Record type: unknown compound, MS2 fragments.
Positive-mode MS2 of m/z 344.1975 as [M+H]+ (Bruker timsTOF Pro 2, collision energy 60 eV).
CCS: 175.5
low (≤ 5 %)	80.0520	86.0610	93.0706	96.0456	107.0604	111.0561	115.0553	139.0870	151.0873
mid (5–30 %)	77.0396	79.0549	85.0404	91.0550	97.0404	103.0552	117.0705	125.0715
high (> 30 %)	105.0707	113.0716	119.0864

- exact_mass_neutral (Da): 343.1896
- Elemental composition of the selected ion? C19H26N3O3+
- Major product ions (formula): 119.0864 C9H11+, 113.0716 C5H9N2O+, 105.0707 C8H9+, 103.0552 C8H7+, 91.0550 C7H7+
- Fragment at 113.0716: C5H9N2O+
- What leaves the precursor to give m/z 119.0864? C10H15N3O3
- Which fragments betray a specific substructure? 91.0550 = benzyl/tropylium; 77.0396 = phenyl
- Formula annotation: C19H25N3O3
- Ring/double-bond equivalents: 9
- Which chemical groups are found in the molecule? amide; benzene ring; pyrazole
- Give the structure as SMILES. c1(C)ccccc1CCC(=O)NC1COCC1Oc1cnn(CC)c1
